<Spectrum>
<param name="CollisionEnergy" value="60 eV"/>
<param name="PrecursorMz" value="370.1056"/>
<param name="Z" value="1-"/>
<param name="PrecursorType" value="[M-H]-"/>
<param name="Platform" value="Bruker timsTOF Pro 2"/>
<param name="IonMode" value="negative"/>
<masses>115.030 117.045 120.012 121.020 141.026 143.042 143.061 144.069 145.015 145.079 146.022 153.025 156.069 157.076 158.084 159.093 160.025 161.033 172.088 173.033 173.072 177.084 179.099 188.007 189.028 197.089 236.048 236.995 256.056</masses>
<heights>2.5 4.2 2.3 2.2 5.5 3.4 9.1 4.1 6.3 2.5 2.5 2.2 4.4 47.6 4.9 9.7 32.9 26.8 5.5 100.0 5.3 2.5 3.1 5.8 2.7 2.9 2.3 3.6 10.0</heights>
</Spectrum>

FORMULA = C13H20F3N3O4S
GROUPS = alcohol, aniline nitrogen, sulfonamide, pyridine, trifluoromethyl
SMILES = CC(C)(CO)CNc1ncc(S(=O)(=O)NCCO)cc1C(F)(F)F
